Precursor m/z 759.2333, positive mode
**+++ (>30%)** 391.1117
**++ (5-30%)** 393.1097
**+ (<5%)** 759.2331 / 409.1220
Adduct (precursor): [2M+Na]+. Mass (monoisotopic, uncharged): 368.1215. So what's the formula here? C17H19ClF2N4O. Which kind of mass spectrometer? Bruker timsTOF Pro 2. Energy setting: 20 eV. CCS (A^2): 264.8.
